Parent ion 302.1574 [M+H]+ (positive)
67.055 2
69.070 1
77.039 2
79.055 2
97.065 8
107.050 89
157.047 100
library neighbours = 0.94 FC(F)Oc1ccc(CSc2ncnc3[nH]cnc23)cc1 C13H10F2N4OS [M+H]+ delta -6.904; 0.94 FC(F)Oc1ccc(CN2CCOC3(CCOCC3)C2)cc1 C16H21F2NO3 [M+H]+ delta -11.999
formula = C15H21F2NO3
diagnostic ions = 107.050 = hydroxybenzyl; 77.039 = phenyl
smiles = CN(Cc1ccc(OC(F)F)cc1)C1(CO)CCOCC1
instrument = Bruker timsTOF Pro 2
collision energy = 40 eV
ccs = 169.3
